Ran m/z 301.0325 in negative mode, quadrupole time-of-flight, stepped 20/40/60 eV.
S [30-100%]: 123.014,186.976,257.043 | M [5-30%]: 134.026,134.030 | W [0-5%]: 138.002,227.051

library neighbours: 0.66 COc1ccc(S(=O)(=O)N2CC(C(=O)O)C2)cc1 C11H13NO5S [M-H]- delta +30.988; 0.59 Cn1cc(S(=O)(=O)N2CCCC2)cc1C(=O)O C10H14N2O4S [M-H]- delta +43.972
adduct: [M-H]-
candidate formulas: C11H14N2O4S2 (+0.9 ppm), C9H16FO6PS (+2.8 ppm), C10H10F4O6 (-5.2 ppm), C13H15ClO4S (+6.0 ppm); 72 CHNOPSFCl formulas within 10 ppm
formula: C11H14N2O4S2
fragments: 257.043 C10H13N2O2S2-, 134.030 C4H8NO2S-, 123.014 C6H5NS-
neutral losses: CO2 (carbon dioxide) to 257.043
smiles: O=C(O)CSc1ccc(S(=O)(=O)N2CCCC2)cn1
